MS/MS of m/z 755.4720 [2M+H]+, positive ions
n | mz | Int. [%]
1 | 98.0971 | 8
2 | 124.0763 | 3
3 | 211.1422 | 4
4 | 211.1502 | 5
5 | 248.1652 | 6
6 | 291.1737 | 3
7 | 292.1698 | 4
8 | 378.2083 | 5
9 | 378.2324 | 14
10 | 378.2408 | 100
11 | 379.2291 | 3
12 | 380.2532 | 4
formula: C20H31N3O4
fragments: 211.1422 C11H19N2O2+, 98.0971 C6H12N+
smiles: COc1cc(CNC(=O)N2CCC(CN3CCOCC3)CC2)cc(OC)c1
instrument: Bruker timsTOF Pro 2
collision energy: 20/40/60 eV combined
ccs: 268.4
